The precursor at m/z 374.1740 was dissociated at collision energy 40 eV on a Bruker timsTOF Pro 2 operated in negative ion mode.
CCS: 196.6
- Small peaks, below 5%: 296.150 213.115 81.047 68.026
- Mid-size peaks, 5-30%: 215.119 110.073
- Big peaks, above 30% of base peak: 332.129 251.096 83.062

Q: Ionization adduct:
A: [M-H]-
Q: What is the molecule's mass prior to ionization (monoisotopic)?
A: 375.1826
Q: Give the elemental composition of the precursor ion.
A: C19H25ClN5O-
Q: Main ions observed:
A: 332.129 C16H19ClN5O-, 251.096 C13H16ClN2O-, 215.119 C13H15N2O-, 110.073 C5H8N3-, 68.026 C2H2N3-
Q: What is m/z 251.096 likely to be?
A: C13H16ClN2O-
Q: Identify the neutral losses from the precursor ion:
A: C3H6 (propene) to 332.129
Q: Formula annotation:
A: C19H26ClN5O
Q: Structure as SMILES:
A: CC1CCCCN1C(=O)c1ccc(NCc2ncnn2C(C)C)cc1Cl
Q: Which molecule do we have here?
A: 3-chloro-4-(2-methylpiperidine-1-carbonyl)-N-{[1-(propan-2-yl)-1H-1,2,4-triazol-5-yl]methyl}aniline
